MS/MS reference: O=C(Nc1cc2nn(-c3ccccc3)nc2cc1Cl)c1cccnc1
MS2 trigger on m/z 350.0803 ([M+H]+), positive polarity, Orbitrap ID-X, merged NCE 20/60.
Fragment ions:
78.034 [0.12] C5H4N+
79.042 [0.12] C5H5N+
80.049 [0.13] C5H6N+
96.044 [0.07]
106.029 [0.15] C6H4NO+
154.065 [0.10]
314.104 [0.06] C18H12N5O+
350.080 [1.00] C18H13ClN5O+
